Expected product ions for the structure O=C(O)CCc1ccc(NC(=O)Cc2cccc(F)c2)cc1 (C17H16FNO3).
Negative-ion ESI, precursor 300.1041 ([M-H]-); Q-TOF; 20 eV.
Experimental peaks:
strong (>30%): 135.025 [C8H4FO-] 164.072 [C9H10NO2-] 190.051 [C10H8NO3-] 300.104 [C17H15FNO3-]
medium (5-30%): 109.045 [C7H6F-] 228.081
Collision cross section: 184.0
